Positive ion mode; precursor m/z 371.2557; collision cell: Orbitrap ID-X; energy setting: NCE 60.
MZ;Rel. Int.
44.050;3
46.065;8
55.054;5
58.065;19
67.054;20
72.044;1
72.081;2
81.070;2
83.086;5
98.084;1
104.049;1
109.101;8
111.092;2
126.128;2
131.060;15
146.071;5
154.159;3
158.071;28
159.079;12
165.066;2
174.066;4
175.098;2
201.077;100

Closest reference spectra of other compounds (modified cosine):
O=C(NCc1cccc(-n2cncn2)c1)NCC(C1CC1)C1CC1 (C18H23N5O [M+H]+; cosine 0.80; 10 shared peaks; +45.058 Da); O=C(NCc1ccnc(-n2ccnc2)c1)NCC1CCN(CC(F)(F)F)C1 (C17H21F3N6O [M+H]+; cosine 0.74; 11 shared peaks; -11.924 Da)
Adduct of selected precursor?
[M+H]+
MolecularFormula:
C20H30N6O
Exercise: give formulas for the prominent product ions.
201.077 C10H9N4O+, 159.079 C9H9N3+, 158.071 C9H8N3+, 109.101 C8H13+, 67.054 C5H7+, 58.065 C3H8N+, 55.054 C4H7+, 46.065 C2H8N+
Putative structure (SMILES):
CN(C)C(CNC(=O)NCc1ccc(-n2ccnc2)nc1)C1CCCCC1
